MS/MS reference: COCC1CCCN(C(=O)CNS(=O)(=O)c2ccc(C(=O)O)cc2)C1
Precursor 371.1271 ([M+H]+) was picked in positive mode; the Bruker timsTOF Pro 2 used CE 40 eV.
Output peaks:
strong (>30%): 98.097 [C6H12N+] 121.029 [C7H5O2+] 130.123 [C7H16NO+] 149.035 184.991 [C7H5O4S+]
medium (5-30%): 96.081 [C6H10N+] 102.055 124.077 [C7H10NO+] 139.040 156.102 [C8H14NO2+] 214.018 [C8H8NO4S+]
weak (<5%): 153.103 [C8H13N2O+]
